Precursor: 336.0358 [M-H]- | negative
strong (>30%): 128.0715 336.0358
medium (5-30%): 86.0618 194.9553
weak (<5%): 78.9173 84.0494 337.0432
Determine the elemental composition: C14H16BrN3O2. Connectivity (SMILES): N#Cc1cc(Br)ccc1NCCC(=O)N1CCOCC1. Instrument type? Bruker timsTOF Pro 2. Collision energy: stepped 20/40/60 eV. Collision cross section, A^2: 167.0.
